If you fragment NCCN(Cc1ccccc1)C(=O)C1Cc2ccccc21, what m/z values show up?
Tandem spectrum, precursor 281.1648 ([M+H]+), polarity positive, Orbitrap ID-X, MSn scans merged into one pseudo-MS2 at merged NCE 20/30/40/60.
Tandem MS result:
174.091|100 <C11H12NO+>
91.054|59 <C7H7+>
103.054|54 <C8H7+>
148.076|25 <C9H10NO+>
65.039|22
134.096|19 <C9H12N+>
95.049|18
131.049|17 <C9H7O+>
